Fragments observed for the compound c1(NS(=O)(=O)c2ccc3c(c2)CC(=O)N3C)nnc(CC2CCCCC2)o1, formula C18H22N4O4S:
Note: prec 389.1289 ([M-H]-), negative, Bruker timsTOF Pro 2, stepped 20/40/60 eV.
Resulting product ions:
103.9682 | 30
145.0531 | 157
146.0611 | 306 "C9H8NO-"
171.0435 | 25
209.0148 | 24
210.0231 | 464 "C9H8NO3S-"
232.0184 | 35 "C10H6N3O2S-"
250.0295 | 871 "C10H8N3O3S-"
389.1296 | 999 "C18H21N4O4S-"
